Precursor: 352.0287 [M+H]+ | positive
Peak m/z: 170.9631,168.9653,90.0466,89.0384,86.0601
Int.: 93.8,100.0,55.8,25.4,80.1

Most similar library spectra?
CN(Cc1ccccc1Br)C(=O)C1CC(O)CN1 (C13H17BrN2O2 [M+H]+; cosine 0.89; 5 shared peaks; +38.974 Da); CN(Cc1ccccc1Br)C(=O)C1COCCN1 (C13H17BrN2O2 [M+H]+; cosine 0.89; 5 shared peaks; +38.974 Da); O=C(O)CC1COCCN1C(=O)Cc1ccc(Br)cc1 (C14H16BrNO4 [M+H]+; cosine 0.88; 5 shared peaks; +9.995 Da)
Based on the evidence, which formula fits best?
C14H14BrN3O3
Assign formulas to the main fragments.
168.9653 C7H6Br+, 90.0466 C7H6+, 89.0384 C7H5+, 86.0601 C4H8NO+
What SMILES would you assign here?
O=C(Cc1ccccc1Br)N1CCOCC1c1ncon1
Instrument:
Bruker timsTOF Pro 2
CE:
60 eV
CCS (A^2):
164.9
